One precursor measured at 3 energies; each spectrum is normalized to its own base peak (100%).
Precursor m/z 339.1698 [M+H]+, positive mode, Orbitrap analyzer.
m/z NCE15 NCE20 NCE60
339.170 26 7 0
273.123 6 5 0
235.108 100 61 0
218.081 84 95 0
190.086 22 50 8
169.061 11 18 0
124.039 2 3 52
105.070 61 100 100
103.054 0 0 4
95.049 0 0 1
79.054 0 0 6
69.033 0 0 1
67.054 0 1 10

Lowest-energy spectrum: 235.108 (C12H15N2O3+) on top. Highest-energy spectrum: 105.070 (C8H9+) on top.
FORMULA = C20H22N2O3
SMILES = CC(NC(=O)C(C)N1C(=O)C2C3C=CC(C3)C2C1=O)c1ccccc1
